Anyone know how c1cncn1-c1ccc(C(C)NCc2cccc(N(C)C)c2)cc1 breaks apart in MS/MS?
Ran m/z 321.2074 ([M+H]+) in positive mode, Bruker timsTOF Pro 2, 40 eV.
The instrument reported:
Minor [below 5%] | 186.104 [C11H12N3+]
Moderate [5-30%] | 120.081 [C8H10N+] 121.089 [C8H11N+] 134.097 [C9H12N+] 144.070 [C9H8N2+] 145.077 [C9H9N2+] 172.101 [C11H12N2+] 173.105 321.207 [C20H25N4+]
Major [above 30% of base peak] | 171.093 [C11H11N2+] 172.088 [C10H10N3+]
Ion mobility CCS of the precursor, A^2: 175.8
